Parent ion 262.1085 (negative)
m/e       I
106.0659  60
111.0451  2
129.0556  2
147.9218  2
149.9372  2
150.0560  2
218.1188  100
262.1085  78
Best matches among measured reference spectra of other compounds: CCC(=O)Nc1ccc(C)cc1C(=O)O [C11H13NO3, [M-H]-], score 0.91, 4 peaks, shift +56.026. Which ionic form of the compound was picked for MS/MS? [M-H]-. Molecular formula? C14H17NO4. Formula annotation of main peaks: 218.1188 C13H16NO2-, 106.0659 C7H8N-. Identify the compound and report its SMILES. Cc1cc(NC(=O)C2CCOCC2)ccc1C(=O)O. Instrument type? Orbitrap ID-X. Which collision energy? merged NCE 20/30/60.
